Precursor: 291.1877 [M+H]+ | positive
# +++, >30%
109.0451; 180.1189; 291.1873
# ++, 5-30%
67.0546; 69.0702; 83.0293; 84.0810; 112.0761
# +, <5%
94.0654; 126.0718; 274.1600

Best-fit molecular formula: C17H23FN2O
Propose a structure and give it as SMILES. C1(N)CCC(C(=O)N(Cc2ccc(F)cc2)CC2CC2)C1
Assigned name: 3-amino-N-(cyclopropylmethyl)-N-[(4-fluorophenyl)methyl]cyclopentane-1-carboxamide
MS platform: Bruker timsTOF Pro 2
Collision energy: 20/40/60 eV combined
Collision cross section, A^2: 173.0
